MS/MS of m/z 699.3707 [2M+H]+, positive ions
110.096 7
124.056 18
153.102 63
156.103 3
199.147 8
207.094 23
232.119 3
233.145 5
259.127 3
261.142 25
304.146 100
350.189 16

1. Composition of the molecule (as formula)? C18H24FN3O3
2. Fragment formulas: 304.146 C16H19FN3O2+, 153.102 C8H13N2O+, 110.096 C7H12N+
3. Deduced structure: c1cccc(N2CCC(N3CCC(NC(=O)OCC)CC3)C2=O)c1F
4. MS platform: Bruker timsTOF Pro 2
5. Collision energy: 60 eV
6. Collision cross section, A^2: 259.3
